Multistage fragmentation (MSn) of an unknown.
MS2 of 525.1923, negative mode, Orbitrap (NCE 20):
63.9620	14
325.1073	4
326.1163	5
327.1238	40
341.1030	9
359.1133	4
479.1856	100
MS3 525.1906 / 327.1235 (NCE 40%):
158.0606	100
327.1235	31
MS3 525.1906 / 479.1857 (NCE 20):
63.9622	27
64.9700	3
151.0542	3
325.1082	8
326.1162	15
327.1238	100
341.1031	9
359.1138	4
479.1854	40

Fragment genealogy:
C25H29N6O5S-, minus CH2O2 gives C24H27N6O3S-
Adduct	[M+HCOO]-
Formula	C24H28N6O3S
Smiles	O=S(=O)(Cc1cccc(Nc2nccc(Oc3ccc4[nH]c(C)cc4c3)n2)c1)NCCN(C)C
Name	Sulfatinib
